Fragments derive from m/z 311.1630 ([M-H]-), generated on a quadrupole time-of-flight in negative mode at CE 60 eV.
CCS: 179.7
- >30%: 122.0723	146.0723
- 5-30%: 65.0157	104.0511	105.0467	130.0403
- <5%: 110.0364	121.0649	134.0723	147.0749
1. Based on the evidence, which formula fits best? C16H20N6O
2. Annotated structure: Cc1cc(C)c(C#N)c(NCC2CCOC2c2nnc(C)[nH]2)n1
